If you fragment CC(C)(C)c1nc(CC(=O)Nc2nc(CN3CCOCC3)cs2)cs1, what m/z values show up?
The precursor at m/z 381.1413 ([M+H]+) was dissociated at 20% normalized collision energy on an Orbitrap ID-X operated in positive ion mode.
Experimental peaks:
182.0627 9 C9H12NOS+
200.0849 19 C8H14N3OS+
294.0728 84 C13H16N3OS2+
381.1410 100 C17H25N4O2S2+
